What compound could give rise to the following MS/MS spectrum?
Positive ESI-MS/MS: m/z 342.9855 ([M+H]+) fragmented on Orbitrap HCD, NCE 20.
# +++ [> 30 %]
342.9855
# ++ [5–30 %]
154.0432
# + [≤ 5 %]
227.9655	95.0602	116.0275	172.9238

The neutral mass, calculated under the [M+H]+ assumption, is 342.9855 - 1.0073 = 341.9782 Da.
Elemental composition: C11H11BrN4O2S, -1.1 ppm, RDBE 8.
Sub-formulas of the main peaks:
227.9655 C8H7BrNO2+, loss of C3H5N3S
154.0432 C6H8N3S+, loss of C5H4BrNO2
Fragment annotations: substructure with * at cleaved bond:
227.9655 *CC(C*)NC(=O)c1ccc(Br)o1
154.0432 *C1CN(c2nnc(C)s2)C1
These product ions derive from Cc1nnc(N2CC(NC(=O)c3ccc(Br)o3)C2)s1, molecular formula C11H11BrN4O2S.
